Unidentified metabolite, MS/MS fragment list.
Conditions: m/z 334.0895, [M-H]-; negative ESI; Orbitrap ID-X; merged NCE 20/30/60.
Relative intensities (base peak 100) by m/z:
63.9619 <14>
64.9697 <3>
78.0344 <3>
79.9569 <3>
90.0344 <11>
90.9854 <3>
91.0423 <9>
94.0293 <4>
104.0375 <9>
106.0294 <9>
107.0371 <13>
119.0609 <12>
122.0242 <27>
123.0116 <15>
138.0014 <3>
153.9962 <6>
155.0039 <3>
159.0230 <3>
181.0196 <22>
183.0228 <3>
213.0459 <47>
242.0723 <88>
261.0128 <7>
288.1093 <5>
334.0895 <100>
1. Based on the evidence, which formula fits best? C12H21N3O4S2
2. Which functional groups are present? methoxy; aniline nitrogen; sulfonamide; benzene ring
3. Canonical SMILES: CN=S(=O)(c1ccc(NS(=O)(=O)CCOC)cc1)N(C)C
